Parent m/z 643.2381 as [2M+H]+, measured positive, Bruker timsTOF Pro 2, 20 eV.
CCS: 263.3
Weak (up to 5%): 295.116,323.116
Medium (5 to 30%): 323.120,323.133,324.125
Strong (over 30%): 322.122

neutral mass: 321.1147
formula: C15H19N3O3S
precursor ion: C30H39N6O6S2+
fragments: 322.122 C15H20N3O3S+
